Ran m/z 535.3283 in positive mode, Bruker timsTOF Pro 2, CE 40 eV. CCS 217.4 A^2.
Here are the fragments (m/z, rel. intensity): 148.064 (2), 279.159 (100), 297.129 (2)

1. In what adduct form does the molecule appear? [2M+Na]+
2. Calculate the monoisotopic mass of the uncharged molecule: 256.1699
3. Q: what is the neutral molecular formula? C12H21FN4O
